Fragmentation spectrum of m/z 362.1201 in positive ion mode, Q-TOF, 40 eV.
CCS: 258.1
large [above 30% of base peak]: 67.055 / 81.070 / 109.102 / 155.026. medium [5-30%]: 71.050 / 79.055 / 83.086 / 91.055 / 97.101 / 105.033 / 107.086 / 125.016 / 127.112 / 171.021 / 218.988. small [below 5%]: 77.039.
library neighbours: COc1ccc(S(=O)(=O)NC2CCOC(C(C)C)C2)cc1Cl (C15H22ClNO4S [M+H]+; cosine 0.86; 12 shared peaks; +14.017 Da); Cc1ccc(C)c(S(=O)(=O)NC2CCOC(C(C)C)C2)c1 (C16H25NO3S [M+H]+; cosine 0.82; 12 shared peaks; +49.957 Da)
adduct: [M+H]+
neutral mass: 361.1115
formula: C16H24ClNO4S
precursor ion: C16H25ClNO4S+
diagnostic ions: 125.016 = chlorobenzyl
smiles: COc1cc(C)c(S(=O)(=O)NC2CCOC(C(C)C)C2)cc1Cl
